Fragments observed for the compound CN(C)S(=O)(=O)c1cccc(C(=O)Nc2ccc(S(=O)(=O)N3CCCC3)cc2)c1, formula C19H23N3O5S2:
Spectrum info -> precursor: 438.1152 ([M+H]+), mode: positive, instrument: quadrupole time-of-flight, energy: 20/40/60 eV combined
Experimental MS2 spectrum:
strong (>30%): 367.0418 [C15H15N2O5S2+] 438.1159 [C19H24N3O5S2+]
medium (5-30%): 153.0009 [C7H5O2S+] 168.9963 [C7H5O3S+] 184.9906 195.0685 212.0383 [C9H10NO3S+] 303.0803 [C15H15N2O3S+]
CCS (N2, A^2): 187.5
